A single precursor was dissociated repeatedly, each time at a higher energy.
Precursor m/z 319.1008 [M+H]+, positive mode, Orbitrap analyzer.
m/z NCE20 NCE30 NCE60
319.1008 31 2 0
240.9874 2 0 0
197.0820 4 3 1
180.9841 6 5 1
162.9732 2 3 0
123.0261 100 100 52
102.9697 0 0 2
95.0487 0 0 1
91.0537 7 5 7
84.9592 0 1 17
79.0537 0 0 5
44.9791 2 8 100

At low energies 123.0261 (C7H7S+) dominates the spectrum; 44.9791 (CHS+) does so at high energies.
{"fragments": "123.0261 C7H7S+; 44.9791 CHS+", "formula": "C18H14N4S", "smiles": "c1ccc(CSc2ccc3nnc(-c4ccccc4)n3n2)cc1"}
